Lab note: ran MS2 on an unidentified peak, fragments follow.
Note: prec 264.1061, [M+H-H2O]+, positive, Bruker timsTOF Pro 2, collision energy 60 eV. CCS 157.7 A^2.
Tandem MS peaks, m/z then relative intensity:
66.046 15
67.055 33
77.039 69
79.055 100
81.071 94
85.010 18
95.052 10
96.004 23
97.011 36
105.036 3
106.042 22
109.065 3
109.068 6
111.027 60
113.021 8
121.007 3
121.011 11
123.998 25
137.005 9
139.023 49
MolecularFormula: C14H19NO3S
Give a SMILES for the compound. CCc1ccsc1C(=O)NC1CCCCC1C(=O)O
